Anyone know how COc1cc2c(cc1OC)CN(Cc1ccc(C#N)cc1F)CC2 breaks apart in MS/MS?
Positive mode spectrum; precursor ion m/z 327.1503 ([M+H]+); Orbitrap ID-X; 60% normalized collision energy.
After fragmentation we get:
{"moz": [105.0695, 121.0644, 133.0644, 134.0396, 149.0593, 150.0671, 151.0750, 161.0594, 163.0663, 164.0829, 165.0907, 176.0829, 178.0860],
 "relInt": [5, 3, 5, 100, 3, 3, 2, 7, 6, 11, 17, 6, 5]}
